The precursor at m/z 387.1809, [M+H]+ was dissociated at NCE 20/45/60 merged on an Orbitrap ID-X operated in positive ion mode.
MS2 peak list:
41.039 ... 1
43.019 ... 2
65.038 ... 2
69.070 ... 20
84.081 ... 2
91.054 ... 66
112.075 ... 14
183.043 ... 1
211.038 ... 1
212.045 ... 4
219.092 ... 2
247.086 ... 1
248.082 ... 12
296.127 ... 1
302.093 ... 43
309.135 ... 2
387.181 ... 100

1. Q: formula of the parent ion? C23H23N4O2+
2. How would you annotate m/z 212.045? C11H6N3O2+
3. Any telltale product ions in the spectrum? 91.054 = benzyl/tropylium
4. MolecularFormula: C23H22N4O2
5. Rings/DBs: 15
6. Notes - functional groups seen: amide; benzene ring; piperidine; pyrazole
7. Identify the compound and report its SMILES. O=C(c1ccc2c(c1)n(Cc1ccccc1)c(=O)c1ccnn12)N1CCCCC1
8. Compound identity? 5-BENZYL-7-(PIPERIDINE-1-CARBONYL)-4H,5H-PYRAZOLO[1,5-A]QUINOXALIN-4-ONE
